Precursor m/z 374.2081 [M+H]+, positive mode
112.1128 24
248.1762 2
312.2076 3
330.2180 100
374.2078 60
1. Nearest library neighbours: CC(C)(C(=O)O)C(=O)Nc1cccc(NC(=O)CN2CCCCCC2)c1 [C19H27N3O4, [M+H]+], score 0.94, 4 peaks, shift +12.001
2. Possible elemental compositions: C13H27N9O2S (0.0 ppm), C20H27N3O4 (+1.8 ppm), C15H25F2N7O2 (-7.9 ppm), C10H31N9O2S2 (-9.1 ppm); 54 CHNOPSFCl formulas within 10 ppm
3. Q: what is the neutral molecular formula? C20H27N3O4
4. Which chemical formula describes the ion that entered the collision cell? C20H28N3O4+
5. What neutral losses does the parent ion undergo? CO2 (carbon dioxide) to 330.2180
6. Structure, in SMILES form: O=C(CN1CCCCCC1)Nc1cccc(NC(=O)C2(C(=O)O)CCC2)c1
7. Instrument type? Bruker timsTOF Pro 2
8. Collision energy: 20 eV
9. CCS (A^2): 193.9
